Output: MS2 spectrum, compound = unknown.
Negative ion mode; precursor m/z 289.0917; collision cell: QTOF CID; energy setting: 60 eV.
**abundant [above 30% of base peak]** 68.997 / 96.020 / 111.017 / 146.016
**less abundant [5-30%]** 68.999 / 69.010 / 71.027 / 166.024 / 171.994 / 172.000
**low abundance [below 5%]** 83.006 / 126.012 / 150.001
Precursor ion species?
[M-H]-
MS2 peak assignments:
166.024 C4H3F3N3O-, 111.017 C2H2F3N2-, 96.020 C3H2N3O-, 71.027 C2H3N2O-, 69.010 C2HN2O-, 68.997 CF3-
Which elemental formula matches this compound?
C11H13F3N4O2
Unsaturation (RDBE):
6
Substructures:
urea; trifluoromethyl
Propose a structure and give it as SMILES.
CC1(NC(=O)NCc2nc(C(F)(F)F)no2)CC=CC1
